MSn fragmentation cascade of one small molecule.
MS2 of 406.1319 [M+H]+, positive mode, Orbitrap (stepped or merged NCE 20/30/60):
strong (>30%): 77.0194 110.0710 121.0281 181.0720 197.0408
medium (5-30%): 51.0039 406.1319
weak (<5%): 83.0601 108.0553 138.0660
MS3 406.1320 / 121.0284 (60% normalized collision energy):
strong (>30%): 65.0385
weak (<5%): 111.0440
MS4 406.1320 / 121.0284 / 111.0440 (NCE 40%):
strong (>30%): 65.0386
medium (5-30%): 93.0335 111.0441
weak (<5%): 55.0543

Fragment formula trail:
C18H18F2N5O4+, minus C11H13F2N5O2 gives C7H5O2+
Q: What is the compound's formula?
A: C18H17F2N5O4
Q: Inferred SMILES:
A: Cn1ccnc1C1(CNC(=O)c2ccc(OC3CC3(F)F)cc2)NC(=O)NC1=O
